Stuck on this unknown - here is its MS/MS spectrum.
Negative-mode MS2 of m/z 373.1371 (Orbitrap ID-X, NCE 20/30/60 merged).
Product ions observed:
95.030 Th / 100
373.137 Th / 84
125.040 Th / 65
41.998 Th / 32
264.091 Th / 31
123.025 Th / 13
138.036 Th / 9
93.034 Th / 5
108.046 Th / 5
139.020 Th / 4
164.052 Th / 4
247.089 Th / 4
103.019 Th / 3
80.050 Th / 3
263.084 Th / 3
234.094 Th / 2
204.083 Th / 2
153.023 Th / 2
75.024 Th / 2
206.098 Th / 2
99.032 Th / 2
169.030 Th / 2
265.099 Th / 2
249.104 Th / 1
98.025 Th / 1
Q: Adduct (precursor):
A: [M-H]-
Q: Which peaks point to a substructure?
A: 41.998 = cyanate
Q: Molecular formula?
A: C20H20F2N2O3
Q: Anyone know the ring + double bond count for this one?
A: 11
Q: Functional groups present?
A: amide; benzene ring; piperidine; aryl fluoride
Q: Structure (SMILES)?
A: O=C(NOCc1ccc(F)cc1)C1CCCN(C(=O)c2ccc(F)cc2)C1
